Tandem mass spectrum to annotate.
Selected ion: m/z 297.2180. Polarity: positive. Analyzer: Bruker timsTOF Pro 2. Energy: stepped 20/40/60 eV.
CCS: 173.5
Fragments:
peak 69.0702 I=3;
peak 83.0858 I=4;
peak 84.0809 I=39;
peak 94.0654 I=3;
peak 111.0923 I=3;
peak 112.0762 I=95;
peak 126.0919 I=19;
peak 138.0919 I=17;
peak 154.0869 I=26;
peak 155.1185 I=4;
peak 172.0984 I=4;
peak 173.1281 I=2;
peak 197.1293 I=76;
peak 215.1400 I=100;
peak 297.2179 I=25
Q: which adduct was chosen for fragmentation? [M+H]+. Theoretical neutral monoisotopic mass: 296.2100. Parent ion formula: C16H29N2O3+. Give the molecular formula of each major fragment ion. 215.1400 C10H19N2O3+, 197.1293 C10H17N2O2+, 154.0869 C8H12NO2+, 112.0762 C6H10NO+, 84.0809 C5H10N+. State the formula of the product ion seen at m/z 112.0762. C6H10NO+. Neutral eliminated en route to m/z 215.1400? C6H10. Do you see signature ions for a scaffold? 84.0809 = tetrahydropyridinium (piperidine type). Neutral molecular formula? C16H28N2O3. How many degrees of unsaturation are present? 4. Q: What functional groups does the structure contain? amide; piperidine. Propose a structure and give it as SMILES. CC(=O)N1CCCC(C(=O)NCCOC2CCCCC2)C1.
